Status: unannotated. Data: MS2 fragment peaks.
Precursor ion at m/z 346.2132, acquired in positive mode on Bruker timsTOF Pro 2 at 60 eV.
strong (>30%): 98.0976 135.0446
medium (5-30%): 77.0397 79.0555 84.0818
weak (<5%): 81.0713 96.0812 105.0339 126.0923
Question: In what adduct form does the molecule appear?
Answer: [M+H]+
Question: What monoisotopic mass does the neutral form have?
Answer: 345.2052
Question: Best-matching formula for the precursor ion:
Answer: C19H28N3O3+
Question: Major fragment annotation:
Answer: 135.0446 C8H7O2+, 105.0339 C7H5O+, 98.0976 C6H12N+, 84.0818 C5H10N+, 79.0555 C6H7+, 77.0397 C6H5+
Question: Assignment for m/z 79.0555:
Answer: C6H7+
Question: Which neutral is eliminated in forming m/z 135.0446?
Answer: C11H21N3O
Question: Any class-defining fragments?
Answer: 84.0818 = tetrahydropyridinium (piperidine type), 77.0397 = phenyl
Question: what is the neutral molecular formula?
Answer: C19H27N3O3
Question: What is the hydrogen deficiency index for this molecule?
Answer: 8
Question: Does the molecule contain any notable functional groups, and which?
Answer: tertiary amine, urea, benzene ring, piperidine, pyrrolidine
Question: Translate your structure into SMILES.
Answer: C1CC(CN2CCCC2)CCN1C(=O)NCc1cccc2c1OCO2
Question: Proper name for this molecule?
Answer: N-[(1,3-dioxaindan-4-yl)methyl]-4-[(pyrrolidin-1-yl)methyl]piperidine-1-carboxamide
